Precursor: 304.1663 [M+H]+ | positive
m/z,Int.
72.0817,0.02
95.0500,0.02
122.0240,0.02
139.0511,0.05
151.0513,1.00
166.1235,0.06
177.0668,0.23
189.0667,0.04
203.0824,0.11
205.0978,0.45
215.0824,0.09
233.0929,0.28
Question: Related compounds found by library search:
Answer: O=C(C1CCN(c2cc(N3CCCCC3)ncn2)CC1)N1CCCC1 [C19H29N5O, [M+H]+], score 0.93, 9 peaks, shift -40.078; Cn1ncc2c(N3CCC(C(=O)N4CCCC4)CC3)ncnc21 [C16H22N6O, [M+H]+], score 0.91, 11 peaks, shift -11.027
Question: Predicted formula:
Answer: C16H21N3O3
Question: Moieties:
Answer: carboxylic acid; amide; pyridine; piperidine; pyrrolidine
Question: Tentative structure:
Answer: O=C(O)c1ccc(N2CCC(C(=O)N3CCCC3)CC2)nc1
Question: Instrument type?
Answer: Bruker timsTOF Pro 2
Question: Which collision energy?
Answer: 40 eV
Question: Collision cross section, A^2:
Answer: 172.6
